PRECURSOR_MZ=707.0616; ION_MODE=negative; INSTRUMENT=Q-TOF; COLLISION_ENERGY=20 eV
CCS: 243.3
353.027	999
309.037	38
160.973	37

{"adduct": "[2M-H]-", "neutral_mass": "354.0344", "formula": "C14H14N2O5S2", "fragments": "353.027 C14H13N2O5S2-; 160.973 C5H5O2S2-", "groups": "carboxylic acid; amide; aniline nitrogen; sulfonamide; benzene ring; thiophene", "smiles": "CC(=O)Nc1ccc(NS(=O)(=O)c2cc(C)c(C(=O)O)s2)cc1", "name": "5-[(4-acetamidophenyl)sulfamoyl]-3-methylthiophene-2-carboxylic acid"}
